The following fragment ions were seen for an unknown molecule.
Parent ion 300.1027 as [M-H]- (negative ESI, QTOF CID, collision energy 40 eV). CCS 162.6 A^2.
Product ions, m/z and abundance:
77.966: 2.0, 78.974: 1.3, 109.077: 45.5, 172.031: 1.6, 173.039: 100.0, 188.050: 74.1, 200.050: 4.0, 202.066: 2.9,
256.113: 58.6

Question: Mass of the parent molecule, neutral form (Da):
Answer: 301.1096
Question: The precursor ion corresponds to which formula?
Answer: C12H18N3O4S-
Question: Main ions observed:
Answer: 256.113 C11H18N3O2S-, 188.050 C6H10N3O2S-, 173.039 C6H9N2O2S-
Question: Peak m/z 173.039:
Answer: C6H9N2O2S-
Question: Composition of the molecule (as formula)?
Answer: C12H19N3O4S
Question: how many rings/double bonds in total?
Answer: 5
Question: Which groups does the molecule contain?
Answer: carboxylic acid; sulfonamide; pyrrolidine; pyrazole
Question: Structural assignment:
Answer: Cc1nn(C)c(C)c1S(=O)(=O)N1CC(C)C(C(=O)O)C1
Question: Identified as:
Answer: rac-(3R,4R)-4-methyl-1-[(1,3,5-trimethyl-1H-pyrazol-4-yl)sulfonyl]pyrrolidine-3-carboxylic acid
